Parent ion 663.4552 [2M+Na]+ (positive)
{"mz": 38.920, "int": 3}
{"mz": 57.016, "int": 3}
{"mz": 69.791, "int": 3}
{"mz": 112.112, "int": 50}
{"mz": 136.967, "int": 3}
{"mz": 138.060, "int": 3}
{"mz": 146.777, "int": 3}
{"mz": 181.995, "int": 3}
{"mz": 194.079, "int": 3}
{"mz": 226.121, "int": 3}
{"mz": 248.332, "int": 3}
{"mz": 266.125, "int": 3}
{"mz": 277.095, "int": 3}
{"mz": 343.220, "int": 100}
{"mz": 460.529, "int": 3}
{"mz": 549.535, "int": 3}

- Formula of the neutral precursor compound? C16H28N6O
- Label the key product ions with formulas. 343.220 C16H28N6NaO+, 266.125 C14H17N3NaO+, 112.112 C7H14N+
- Functional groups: amide, tertiary amine, pyrrolidine, pyrimidine
- Structure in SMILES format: CCN1CCCC1CN(CCN(C)C)C(=O)c1cncnc1N
- What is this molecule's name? 4-amino-N-[2-(dimethylamino)ethyl]-N-[(1-ethylpyrrolidin-2-yl)methyl]pyrimidine-5-carboxamide
- Instrument: Bruker timsTOF Pro 2
- CE: 60 eV
- CCS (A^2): 251.7
